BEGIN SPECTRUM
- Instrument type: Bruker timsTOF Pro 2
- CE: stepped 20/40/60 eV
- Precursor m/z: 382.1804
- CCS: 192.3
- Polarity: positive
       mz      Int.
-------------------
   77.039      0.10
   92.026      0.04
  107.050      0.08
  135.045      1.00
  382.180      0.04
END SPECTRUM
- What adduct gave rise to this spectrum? [M+H]+
- What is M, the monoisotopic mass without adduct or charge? 381.1722
- Ion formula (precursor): C18H28N3O4S+
- Dominant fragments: 135.045 C8H7O2+; 107.050 C7H7O+; 77.039 C6H5+
- Any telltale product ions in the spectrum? 135.045 = methylenedioxybenzyl or methoxybenzoyl, 77.039 = phenyl
- Which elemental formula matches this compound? C18H27N3O4S
- Please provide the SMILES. COc1ccc(C(=O)N2CCN(S(=O)(=O)N3CCC(C)CC3)CC2)cc1
